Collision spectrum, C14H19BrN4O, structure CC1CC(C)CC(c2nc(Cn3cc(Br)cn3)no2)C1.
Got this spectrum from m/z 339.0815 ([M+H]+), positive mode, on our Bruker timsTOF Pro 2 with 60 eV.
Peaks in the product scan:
- abundant [> 30 %]: 158.9557 [C4H4BrN2+] 200.9774 [C5H6BrN4+]
- less abundant [5–30 %]: 80.0377 [C4H4N2+] 104.9338 129.9294 [C3HBrN+] 131.9450 145.9481 [C3H3BrN2+] 173.9665
- low abundance [≤ 5 %]: 93.0456 [C5H5N2+] 95.0490 105.9291 122.0584 146.9560 [C3H4BrN2+] 156.9393 [C4H2BrN2+]
